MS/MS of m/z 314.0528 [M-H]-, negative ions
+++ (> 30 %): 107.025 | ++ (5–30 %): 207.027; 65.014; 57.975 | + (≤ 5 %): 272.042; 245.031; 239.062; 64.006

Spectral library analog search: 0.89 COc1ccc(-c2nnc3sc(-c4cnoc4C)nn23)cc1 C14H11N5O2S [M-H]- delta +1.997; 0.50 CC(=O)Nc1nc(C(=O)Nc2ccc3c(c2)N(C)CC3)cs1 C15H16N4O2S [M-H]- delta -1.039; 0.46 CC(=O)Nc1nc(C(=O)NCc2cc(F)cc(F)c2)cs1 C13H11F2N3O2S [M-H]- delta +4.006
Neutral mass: 315.0590
Which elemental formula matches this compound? C14H10FN5OS
What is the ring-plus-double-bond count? 12
Does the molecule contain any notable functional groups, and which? benzene ring, aryl fluoride
What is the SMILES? Cc1oncc1-c1nn2c(Cc3ccccc3F)nnc2s1
Compound: 3-(2-fluorobenzyl)-6-(5-methyl-4-isoxazolyl)[1,2,4]triazolo[3,4-b][1,3,4]thiadiazole
Instrument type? Orbitrap ID-X
Which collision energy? 45% (normalized)
